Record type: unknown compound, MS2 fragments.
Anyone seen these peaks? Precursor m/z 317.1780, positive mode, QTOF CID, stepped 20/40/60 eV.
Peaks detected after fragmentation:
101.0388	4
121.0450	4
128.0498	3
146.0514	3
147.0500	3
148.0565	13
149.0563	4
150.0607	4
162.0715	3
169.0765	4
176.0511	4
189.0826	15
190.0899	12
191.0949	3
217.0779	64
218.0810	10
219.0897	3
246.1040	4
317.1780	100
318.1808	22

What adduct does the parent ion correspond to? [M+H]+. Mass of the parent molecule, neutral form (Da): 316.1699. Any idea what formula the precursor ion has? C17H22FN4O+. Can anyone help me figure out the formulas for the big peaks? 217.0779 C12H10FN2O+, 190.0899 C11H11FN2+, 189.0826 C11H10FN2+, 169.0765 C11H9N2+, 148.0565 C9H7FN+. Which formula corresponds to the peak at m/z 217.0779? C12H10FN2O+. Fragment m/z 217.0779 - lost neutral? C5H12N2. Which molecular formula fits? C17H21FN4O. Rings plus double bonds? 9. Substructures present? amide, secondary amine, benzene ring, piperazine, pyrazole, aryl fluoride. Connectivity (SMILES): C1C(C)NCCN1C(=O)c1ccc(-n2nc(C)cc2C)c(F)c1.
